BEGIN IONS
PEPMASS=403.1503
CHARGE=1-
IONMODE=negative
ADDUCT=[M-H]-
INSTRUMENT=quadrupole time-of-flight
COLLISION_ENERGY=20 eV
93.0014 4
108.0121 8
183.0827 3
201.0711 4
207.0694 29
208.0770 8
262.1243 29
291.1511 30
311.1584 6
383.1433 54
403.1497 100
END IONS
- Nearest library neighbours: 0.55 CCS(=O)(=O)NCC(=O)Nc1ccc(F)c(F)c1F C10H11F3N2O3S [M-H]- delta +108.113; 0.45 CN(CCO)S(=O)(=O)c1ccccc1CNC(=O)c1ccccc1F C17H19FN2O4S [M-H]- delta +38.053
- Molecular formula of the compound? C21H25FN2O3S
- State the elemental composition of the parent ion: C21H24FN2O3S-
- MS2 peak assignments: 383.1433 C21H23N2O3S-, 262.1243 C18H16NO-, 208.0770 C14H10NO-, 207.0694 C14H9NO-, 108.0121 C2H6NO2S-, 93.0014 C2H5O2S-
- Which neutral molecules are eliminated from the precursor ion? FH (hydrogen fluoride) to 383.1433
- SMILES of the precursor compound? CCS(=O)(=O)N1CCC(C(=O)NCc2ccc(-c3ccccc3)cc2F)CC1
